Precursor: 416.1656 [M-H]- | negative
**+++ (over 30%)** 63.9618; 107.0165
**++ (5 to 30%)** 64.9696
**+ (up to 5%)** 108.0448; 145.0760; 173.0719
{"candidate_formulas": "C19H21F2N7O2 (+1.0 ppm), C21H27N3O4S (+1.6 ppm), C20H29ClFNO5 (+2.5 ppm), C26H24FNO3 (-2.7 ppm), C21H27F4NOS (-5.0 ppm); 65 CHNOPSFCl formulas within 5 ppm", "formula": "C21H27N3O4S", "smiles": "CCCS(=O)(=O)N1CCCc2cc(NC(=O)Nc3ccccc3OCC)ccc21", "instrument": "Orbitrap ID-X", "collision_energy": "NCE 60%"}
